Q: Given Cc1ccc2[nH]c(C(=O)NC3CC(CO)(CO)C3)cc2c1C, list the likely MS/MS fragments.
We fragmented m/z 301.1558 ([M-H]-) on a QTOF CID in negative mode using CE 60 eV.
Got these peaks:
large	144.0824
medium	129.0578 129.0601 142.0649 143.0741
small	154.0523
CCS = 181.2
